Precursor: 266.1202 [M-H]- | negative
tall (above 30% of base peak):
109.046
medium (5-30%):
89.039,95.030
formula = C14H18FNO3
fragments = 109.046 C7H6F-; 95.030 C6H4F-; 89.039 C7H5-
name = 2-{[(3-fluorophenyl)methyl][(oxolan-2-yl)methyl]amino}acetic acid
smiles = O=C(O)CN(Cc1cccc(F)c1)CC1CCCO1
instrument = Bruker timsTOF Pro 2
collision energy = 40 eV
ccs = 166.7
